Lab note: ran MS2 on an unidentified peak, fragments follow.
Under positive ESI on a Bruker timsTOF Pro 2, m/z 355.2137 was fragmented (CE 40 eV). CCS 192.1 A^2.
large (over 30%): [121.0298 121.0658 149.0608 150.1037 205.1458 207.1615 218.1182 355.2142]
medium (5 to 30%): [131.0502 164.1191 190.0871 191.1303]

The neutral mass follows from [M+H]+ as 355.2137 - 1.0073 = 354.2064 Da.
How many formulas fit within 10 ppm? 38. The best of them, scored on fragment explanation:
C17H27FN4O3 -0.8 ppm, 100%
C18H31N2O3P -2.3 ppm, 100%
C20H26N4O2 +2.4 ppm, 100%
C17H30N4O2S -7.1 ppm, 100%
Coverage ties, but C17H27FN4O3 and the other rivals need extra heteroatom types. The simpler C20H26N4O2 is right (+2.4 ppm; RDBE 10).
Going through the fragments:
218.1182 C13H16NO2+, loss of C7H11N3
207.1615 C11H19N4+, loss of C9H8O2
205.1458 C11H17N4+, loss of C9H10O2
150.1037 C8H12N3+, loss of C12H15NO2
149.0608 C9H9O2+, loss of C11H18N4
121.0658 C8H9O+, loss of C12H18N4O
121.0298 C7H5O2+, loss of C13H22N4
These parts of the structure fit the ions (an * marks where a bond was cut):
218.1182 *CCN(CC*)C(=O)c1ccccc1OCC
207.1615 *N1CCN(c2ccnc(C(C)C)n2)CC1
205.1458 *N1CCN(c2ccnc(C(C)C)n2)CC1
149.0608 *C(=O)c1ccccc1OCC
Which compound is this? 4-[4-(2-ethoxybenzoyl)piperazin-1-yl]-2-(propan-2-yl)pyrimidine, C20H26N4O2, SMILES CCOc1ccccc1C(=O)N1CCN(c2ccnc(C(C)C)n2)CC1.
